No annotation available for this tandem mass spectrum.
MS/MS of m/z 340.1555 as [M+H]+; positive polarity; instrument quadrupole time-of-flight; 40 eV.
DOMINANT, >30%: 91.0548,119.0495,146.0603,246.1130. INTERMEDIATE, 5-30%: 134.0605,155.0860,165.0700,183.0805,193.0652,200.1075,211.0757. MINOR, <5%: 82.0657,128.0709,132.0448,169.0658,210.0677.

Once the [M+H]+ adduct is accounted for, M = 340.1555 - 1.0073 = 339.1482 Da.
Considering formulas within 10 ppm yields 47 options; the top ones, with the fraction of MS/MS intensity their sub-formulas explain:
C13H21N7O2S +1.4 ppm, 91%
C20H21NO4 +3.4 ppm, 100%
C14H22N5O3P +6.5 ppm, 91%
C13H18FN7O3 +8.0 ppm, 97%
Going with C20H21NO4 here - most fragments fit it, +3.4 ppm off, RDBE 11.
Annotated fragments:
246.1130 C14H16NO3+, loss of C6H6O
211.0757 C14H11O2+, loss of C6H11NO2
193.0652 C14H9O+, loss of C6H13NO3
183.0805 C13H11O+, loss of C7H11NO3
165.0700 C13H9+, loss of C7H13NO4
155.0860 C12H11+, loss of C8H11NO4
146.0603 C9H8NO+, loss of C11H14O3
119.0495 C8H7O+, loss of C12H15NO3
91.0548 C7H7+, loss of C13H15NO4; benzyl/tropylium
Verdict: O=C(O)C1CCN(C(=O)c2ccccc2COc2ccccc2)CC1 (formula C20H21NO4).
